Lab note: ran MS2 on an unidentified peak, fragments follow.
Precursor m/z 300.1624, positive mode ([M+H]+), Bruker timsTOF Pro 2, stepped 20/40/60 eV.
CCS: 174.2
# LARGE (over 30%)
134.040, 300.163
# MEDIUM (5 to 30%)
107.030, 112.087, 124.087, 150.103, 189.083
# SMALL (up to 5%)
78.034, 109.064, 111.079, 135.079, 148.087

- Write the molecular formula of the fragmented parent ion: C16H19FN5+
- Which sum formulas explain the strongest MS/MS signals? 189.083 C11H10FN2+; 150.103 C8H12N3+; 135.079 C7H9N3+; 134.040 C8H5FN+; 124.087 C6H10N3+; 112.087 C5H10N3+; 111.079 C5H9N3+; 107.030 C7H4F+
- Formula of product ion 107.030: C7H4F+
- Formula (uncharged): C16H18FN5
- SMILES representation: CCc1nc2n(n1)CC(NCc1ccc(C#N)cc1F)CC2
